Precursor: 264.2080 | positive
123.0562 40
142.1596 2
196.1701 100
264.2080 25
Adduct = [M+H]+
Formula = C15H25N3O
Fragments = 196.1701 C12H22NO+, 123.0562 C6H7N2O+
Smiles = CC(C)C1CCCN(C(=O)CCn2cccn2)CC1
Instrument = Bruker timsTOF Pro 2
Collision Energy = 20 eV
